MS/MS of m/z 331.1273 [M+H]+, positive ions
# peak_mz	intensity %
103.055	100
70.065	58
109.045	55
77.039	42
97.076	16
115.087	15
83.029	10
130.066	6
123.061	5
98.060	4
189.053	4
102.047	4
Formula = C15H17F3N2O3
Rdbe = 7
Groups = amide, lactam, benzene ring, trifluoromethyl
Smiles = O=C(CCc1ccccc1OC(F)(F)F)NC1CCCNC1=O
Instrument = Bruker timsTOF Pro 2
Collision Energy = 60 eV
Ccs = 166.1
